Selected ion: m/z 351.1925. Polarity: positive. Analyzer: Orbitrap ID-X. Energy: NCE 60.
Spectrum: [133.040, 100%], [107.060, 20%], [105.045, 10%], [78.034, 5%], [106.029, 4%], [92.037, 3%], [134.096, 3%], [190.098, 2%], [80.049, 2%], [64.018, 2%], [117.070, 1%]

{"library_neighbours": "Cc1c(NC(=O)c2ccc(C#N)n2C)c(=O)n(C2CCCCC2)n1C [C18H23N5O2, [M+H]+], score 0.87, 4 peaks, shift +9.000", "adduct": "[M+H]+", "candidate_formulas": "C19H30N2S2 (+0.5 ppm), C19H22N6O (-0.8 ppm), C16H23FN6O2 (-4.1 ppm), C18H35ClS2 (-4.7 ppm), C18H26F4O2 (-4.8 ppm); 22 CHNOPSFCl formulas within 5 ppm", "formula": "C19H22N6O", "precursor_ion": "C19H23N6O+", "fragments": "134.096 C9H12N+; 107.060 C6H7N2+; 92.037 C5H4N2+", "smiles": "CC(CNC(=O)c1cnc2c(c1)nnn2C)N1CCc2ccccc2C1"}
